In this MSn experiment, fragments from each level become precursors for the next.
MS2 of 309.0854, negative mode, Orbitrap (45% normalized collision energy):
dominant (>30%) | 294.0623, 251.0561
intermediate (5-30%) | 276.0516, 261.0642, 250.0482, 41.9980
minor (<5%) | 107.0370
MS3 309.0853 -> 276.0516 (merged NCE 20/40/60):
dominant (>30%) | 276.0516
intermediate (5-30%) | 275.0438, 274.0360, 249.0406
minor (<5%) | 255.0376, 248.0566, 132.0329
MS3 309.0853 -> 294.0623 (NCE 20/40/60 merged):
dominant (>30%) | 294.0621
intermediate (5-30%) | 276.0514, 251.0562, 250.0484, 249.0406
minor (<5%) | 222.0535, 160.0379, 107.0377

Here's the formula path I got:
C15H12F3N2O2- -(CH5O)-> C14H7F3N2O-
C15H12F3N2O2- -(CH3)-> C14H9F3N2O2-
Adduct	[M-H]-
Formula	C15H13F3N2O2
Smiles	COc1ccc(Nc2cccc(C(F)(F)F)c2)c(C(N)=O)c1
Name	5-methoxy-2-[3-(trifluoromethyl)anilino]benzamide
